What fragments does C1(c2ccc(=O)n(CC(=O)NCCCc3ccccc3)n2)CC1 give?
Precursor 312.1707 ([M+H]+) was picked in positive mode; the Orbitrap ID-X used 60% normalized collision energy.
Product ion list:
strong (>30%): 121.0518 149.0705
medium (5-30%): 93.0569 94.0647 120.0439 122.0595 171.0914
weak (<5%): 92.0490
